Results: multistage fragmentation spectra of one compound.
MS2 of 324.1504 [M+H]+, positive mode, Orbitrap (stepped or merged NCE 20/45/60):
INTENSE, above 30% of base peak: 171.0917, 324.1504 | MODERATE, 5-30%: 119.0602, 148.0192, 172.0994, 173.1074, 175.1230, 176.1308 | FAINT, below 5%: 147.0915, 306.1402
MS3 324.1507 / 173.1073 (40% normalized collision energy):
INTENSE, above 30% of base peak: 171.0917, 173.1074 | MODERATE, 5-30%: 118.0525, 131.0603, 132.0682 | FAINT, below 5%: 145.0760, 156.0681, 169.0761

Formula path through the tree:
C19H19FN3O+, minus C8H6FNO gives C11H13N2+
formula: C19H18FN3O
smiles: N#Cc1ccc(C(=O)Nc2ccccc2N2CCCCC2)c(F)c1
